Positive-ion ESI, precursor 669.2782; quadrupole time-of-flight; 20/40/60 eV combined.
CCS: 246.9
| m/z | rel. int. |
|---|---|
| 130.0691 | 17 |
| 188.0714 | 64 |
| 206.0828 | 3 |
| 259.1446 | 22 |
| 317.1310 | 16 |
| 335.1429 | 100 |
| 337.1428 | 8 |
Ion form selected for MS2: [2M+H]+
Candidate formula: C17H22N2O3S
Enter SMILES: N1(C(=O)c2cccc(N3CCCC3=O)c2)CCS(=O)C(C)(C)C1
